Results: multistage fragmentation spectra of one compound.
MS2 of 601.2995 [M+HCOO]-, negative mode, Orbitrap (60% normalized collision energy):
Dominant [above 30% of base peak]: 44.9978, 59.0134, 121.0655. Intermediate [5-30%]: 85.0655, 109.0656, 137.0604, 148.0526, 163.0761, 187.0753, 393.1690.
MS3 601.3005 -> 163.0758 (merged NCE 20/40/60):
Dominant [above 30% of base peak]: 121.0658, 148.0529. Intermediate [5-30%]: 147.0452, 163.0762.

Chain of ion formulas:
C33H45O10- -(C23H34O8)-> C10H11O2-
1. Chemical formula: C32H44O8
2. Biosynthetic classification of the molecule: Terpenoids; Triterpenoids; Cucurbitane triterpenoids
3. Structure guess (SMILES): CC(=O)OC(C)(C)C=CC(=O)C(C)(O)C1C(O)CC2(C)C3CC=C4C(C=C(O)C(=O)C4(C)C)C3(C)C(=O)CC12C
4. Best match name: Cucurbitacin E
5. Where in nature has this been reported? Ecballium elaterium, Wilbrandia ebracteata, Iberis amara, Bryonia dioica and 10 more
